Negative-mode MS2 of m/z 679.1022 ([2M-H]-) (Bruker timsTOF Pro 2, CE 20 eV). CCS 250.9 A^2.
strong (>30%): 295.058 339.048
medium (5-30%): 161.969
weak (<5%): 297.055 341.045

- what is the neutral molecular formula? C14H16N2O4S2
- Exercise: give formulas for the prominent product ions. 339.048 C14H15N2O4S2-, 295.058 C13H15N2O2S2-, 161.969 C4H4NO2S2-
- What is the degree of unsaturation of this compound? 8
- Suggested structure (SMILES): Cc1ccc(C(C)(C)NS(=O)(=O)c2csc(C(=O)O)c2)cn1
